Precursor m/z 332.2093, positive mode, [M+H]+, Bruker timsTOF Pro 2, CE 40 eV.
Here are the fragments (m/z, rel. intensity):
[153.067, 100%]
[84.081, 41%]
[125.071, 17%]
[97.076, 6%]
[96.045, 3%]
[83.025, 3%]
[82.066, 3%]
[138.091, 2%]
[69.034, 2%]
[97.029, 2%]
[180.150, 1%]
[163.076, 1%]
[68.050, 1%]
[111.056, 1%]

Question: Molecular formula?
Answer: C17H25N5O2
Question: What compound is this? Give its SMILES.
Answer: Cc1cc(C)n(C2CCCN(C(=O)CCCc3nc(C)no3)C2)n1
